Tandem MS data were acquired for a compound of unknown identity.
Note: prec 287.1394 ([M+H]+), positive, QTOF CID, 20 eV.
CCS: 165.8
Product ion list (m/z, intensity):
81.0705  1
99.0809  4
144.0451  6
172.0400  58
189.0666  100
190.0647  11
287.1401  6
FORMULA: C16H18N2O3
SMILES: CC1(NC(=O)c2cc3ccccc3c(=O)[nH]2)CCOCC1
